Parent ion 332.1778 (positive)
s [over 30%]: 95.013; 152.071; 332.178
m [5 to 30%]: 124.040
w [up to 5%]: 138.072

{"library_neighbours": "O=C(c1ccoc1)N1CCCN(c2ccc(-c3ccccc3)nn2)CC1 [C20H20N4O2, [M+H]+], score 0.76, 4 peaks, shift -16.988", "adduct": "[M+H]+", "formula": "C18H22FN3O2", "smiles": "O=C(NCCCN1CCN(c2ccccc2F)CC1)c1ccco1", "instrument": "Bruker timsTOF Pro 2", "collision_energy": "20/40/60 eV combined", "ccs": "178.4"}
